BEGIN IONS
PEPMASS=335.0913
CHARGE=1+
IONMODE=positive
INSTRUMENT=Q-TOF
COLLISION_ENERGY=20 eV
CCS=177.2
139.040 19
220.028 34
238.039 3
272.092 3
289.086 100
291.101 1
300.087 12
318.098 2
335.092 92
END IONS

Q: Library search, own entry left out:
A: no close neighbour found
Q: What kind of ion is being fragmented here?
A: [M+H]+
Q: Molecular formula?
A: C15H15ClN4O3
Q: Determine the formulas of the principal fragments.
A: 289.086 C14H14ClN4O+, 220.028 C10H7ClN3O+
Q: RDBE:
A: 10
Q: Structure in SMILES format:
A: Cc1nc(C(=O)N2CCCC2C(=O)O)nn1-c1ccc(Cl)cc1
Q: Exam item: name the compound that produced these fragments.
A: (2R)-1-[1-(4-chlorophenyl)-5-methyl-1H-1,2,4-triazole-3-carbonyl]pyrrolidine-2-carboxylic acid
